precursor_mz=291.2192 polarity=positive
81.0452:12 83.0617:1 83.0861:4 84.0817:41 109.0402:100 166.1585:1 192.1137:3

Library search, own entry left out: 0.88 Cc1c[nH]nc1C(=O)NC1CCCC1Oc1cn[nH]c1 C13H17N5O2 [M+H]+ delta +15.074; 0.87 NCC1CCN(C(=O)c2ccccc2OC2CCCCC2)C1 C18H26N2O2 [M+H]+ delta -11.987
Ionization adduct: [M+H]+
Formulas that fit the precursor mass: C14H31N2O2P (-1.3 ppm), C15H31ClN2O (-2.0 ppm), C16H26N4O (+4.3 ppm), C16H34S2 (+6.0 ppm), C9H23FN10 (+9.7 ppm); 8 CHNOPSFCl formulas within 10 ppm
Formula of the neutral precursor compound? C16H26N4O
Compound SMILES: c1(C)nc(C(=O)NCC2CCCN2C2CCCCC2)c[nH]1
MS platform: Bruker timsTOF Pro 2
Energy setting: 60 eV
